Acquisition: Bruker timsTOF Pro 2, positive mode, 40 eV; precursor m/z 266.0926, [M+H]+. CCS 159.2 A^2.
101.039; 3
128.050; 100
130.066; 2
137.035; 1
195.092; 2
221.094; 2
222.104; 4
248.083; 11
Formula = C15H11N3O2
Fragments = 248.083 C15H10N3O+; 222.104 C14H12N3+; 128.050 C9H6N+
Groups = amide, benzene ring, pyridine
Smiles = O=C(Nc1cnccc1O)c1nccc2ccccc12
Name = N-(4-hydroxypyridin-3-yl)isoquinoline-1-carboxamide
